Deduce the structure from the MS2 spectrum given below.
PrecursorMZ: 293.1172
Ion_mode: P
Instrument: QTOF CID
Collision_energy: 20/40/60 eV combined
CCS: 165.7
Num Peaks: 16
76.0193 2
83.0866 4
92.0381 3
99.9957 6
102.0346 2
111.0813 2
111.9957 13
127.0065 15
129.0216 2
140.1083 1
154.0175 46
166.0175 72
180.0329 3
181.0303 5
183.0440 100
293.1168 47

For [M+H]+ the neutral molecule weighs 293.1172 - 1.0073 = 292.1099.
A 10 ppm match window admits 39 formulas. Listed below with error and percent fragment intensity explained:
C11H18ClFN4O2 -1.1 ppm, 99%
C9H14F2N6O3 +1.3 ppm, 98%
C12H16N6OS -2.4 ppm, 100%
C14H17ClN4O +2.9 ppm, 100%
No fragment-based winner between C14H17ClN4O and C12H16N6OS; C14H17ClN4O is assigned (+2.9 ppm, RDBE 8).
Reading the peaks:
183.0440 C7H8ClN4+, loss of C7H10O
166.0175 C7H5ClN3+, loss of C7H13NO
154.0175 C6H5ClN3+, loss of C8H13NO
83.0866 C6H11+, loss of C8H7ClN4O
Parts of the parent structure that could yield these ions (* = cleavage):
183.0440 *NCc1nnc2ccc(Cl)cn12
166.0175 *Cc1nnc2ccc(Cl)cn12
154.0175 *c1nnc2ccc(Cl)cn12
83.0866 *C(C)CC(=C)C
Answer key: N-({6-chloro-[1,2,4]triazolo[4,3-a]pyridin-3-yl}methyl)-2,4-dimethylpent-4-enamide (C14H17ClN4O); SMILES C=C(C)CC(C)C(=O)NCc1nnc2ccc(Cl)cn12
